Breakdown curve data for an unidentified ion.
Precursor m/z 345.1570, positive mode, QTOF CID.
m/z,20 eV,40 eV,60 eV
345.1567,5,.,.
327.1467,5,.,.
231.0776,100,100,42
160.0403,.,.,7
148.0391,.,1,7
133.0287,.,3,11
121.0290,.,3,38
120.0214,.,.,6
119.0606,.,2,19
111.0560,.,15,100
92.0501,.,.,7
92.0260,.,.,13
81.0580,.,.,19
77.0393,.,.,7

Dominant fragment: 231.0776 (C12H11N2O3+) at low energy, 111.0560 (C5H7N2O+) at high energy.
Question: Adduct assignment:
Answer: [M+H]+
Question: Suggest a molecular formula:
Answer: C17H20N4O4
Question: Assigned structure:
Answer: CCc1nc(COc2ccc(C(=O)NC3CCN(C)C3=O)cc2)no1
